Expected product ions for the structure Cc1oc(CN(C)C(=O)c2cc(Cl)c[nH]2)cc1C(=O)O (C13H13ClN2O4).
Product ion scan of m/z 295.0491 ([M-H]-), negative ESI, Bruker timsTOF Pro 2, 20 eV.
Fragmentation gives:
strong (>30%): 99.996 [C4H3ClN-] 124.077 [C7H10NO-] 157.017 [C6H6ClN2O-] 197.012 251.058 [C12H12ClN2O2-]
medium (5-30%): 168.067 [C8H10NO3-] 181.017 209.049 [C10H10ClN2O-]
